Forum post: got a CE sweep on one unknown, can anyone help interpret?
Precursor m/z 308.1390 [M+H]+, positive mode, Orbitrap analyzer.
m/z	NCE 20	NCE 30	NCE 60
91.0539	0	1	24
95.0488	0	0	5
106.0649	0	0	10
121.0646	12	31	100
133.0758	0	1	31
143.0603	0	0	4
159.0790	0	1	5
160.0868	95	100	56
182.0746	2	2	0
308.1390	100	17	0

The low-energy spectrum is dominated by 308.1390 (C18H18N3O2+), the high-energy spectrum by 121.0646 (C8H9O+).
Top-ranked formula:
C18H17N3O2
Structural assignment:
COc1cccc(CC(=O)Nc2ccc(-c3ccn[nH]3)cc2)c1
